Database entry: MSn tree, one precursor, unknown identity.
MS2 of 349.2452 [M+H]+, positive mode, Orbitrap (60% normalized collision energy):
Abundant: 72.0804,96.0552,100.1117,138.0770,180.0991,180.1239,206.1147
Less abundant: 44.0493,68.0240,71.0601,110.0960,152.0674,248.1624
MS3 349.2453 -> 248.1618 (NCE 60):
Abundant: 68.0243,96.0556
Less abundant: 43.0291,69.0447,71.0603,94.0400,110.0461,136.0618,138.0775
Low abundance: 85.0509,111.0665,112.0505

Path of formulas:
C16H29N8O+ -(C5H11NO)-> C11H18N7+
formula: C16H28N8O
smiles: CCNc1nc(NC(C)C)nc(N(C#N)C(C)C(=O)N(CC)CC)n1
